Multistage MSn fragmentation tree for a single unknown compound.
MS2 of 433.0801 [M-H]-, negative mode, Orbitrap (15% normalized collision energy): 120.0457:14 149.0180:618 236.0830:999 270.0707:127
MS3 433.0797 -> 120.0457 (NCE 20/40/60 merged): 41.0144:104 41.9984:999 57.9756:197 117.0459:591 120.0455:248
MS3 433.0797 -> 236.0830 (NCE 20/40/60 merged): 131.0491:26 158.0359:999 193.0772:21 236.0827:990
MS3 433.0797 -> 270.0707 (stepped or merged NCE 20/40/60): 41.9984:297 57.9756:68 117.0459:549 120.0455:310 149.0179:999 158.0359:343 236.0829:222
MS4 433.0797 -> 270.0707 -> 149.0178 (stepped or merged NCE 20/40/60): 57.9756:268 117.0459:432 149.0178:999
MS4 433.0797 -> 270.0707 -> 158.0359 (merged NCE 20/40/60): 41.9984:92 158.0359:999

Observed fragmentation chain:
C22H17N4O2S2- -(C15H11N3OS2)-> C7H6NO-
C22H17N4O2S2- -(C8H5NOS)-> C14H12N3OS- -(C7H7NO)-> C7H5N2S-
Formula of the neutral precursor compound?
C22H18N4O2S2
Enter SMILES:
c1(C(=O)NC(=S)Nc2ccccc2NC(=S)NC(=O)c2ccccc2)ccccc1
